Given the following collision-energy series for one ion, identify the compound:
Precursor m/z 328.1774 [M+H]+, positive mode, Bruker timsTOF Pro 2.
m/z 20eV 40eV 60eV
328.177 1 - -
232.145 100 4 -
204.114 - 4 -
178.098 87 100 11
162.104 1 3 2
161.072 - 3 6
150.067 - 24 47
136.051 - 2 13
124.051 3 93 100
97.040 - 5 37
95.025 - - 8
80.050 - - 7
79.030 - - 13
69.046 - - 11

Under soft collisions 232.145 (C13H18N3O+) leads; under hard collisions 124.051 (C5H6N3O+) leads.
fragments	232.145 C13H18N3O+; 178.098 C9H12N3O+; 150.067 C7H8N3O+; 136.051 C6H6N3O+; 124.051 C5H6N3O+; 97.040 C4H5N2O+; 79.030 C4H3N2+; 69.046 C3H5N2+
formula	C17H21N5O2
name	2-cyclobutoxy-3-[4-(pyrazin-2-yloxy)piperidin-1-yl]pyrazine
smiles	c1cnc(OC2CCN(c3nccnc3OC3CCC3)CC2)cn1
